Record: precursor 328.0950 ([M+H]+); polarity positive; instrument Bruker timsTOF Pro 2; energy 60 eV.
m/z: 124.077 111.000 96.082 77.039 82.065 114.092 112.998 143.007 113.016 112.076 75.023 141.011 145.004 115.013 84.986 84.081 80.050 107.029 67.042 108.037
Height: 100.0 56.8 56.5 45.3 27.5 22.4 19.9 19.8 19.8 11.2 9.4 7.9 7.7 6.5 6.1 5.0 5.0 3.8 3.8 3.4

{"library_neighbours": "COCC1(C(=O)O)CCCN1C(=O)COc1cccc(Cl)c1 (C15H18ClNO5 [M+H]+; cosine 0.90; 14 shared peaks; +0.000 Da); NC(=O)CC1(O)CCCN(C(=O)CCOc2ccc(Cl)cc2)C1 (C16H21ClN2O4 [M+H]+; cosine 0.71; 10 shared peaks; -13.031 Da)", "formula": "C15H18ClNO5", "smiles": "COCC1(C(=O)O)CCCN1C(=O)COc1ccccc1Cl"}
